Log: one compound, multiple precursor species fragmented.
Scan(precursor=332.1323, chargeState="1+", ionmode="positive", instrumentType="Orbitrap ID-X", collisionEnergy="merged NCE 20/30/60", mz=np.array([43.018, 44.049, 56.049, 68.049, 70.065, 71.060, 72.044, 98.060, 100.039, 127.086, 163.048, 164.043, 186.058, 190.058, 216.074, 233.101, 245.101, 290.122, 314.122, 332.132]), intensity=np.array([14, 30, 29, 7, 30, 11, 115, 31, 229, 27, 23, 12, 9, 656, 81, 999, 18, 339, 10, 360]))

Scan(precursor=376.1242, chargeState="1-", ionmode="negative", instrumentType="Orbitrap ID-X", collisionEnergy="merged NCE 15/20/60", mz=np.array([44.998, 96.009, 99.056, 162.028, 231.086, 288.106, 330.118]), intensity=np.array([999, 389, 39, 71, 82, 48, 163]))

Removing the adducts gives 331.1250 from 332.1323 as [M+H]+, 331.1260 from 376.1242 as [M+HCOO]-.
formula: C13H16F3N5O2
fragments: from the [M+H]+ precursor, 290.122 C11H15F3N5O+; 233.101 C9H12F3N4+; 190.058 C7H7F3N3+; 100.039 C4H6NO2+; 72.044 C3H6NO+
smiles: CC(=O)NCC(=O)N1CCN(c2cc(C(F)(F)F)ncn2)CC1
